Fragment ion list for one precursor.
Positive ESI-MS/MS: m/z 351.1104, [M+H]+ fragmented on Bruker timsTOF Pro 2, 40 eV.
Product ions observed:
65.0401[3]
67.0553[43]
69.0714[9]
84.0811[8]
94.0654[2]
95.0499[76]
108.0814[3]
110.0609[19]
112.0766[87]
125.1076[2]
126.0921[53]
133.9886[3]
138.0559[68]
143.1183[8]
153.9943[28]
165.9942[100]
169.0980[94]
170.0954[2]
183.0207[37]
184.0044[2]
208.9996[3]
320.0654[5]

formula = C13H17F3N4O2S
smiles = CNC(=O)C1CCCC1NC(=O)NCc1nc(C(F)(F)F)cs1
